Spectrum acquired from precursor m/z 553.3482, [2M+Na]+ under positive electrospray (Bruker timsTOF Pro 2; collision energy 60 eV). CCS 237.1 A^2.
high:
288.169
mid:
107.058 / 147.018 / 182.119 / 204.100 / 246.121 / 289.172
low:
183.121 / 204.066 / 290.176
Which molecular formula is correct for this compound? C14H23N3O2
Write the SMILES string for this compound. CC(C)c1noc(CCC(=O)N2CCC(C)(C)C2)n1
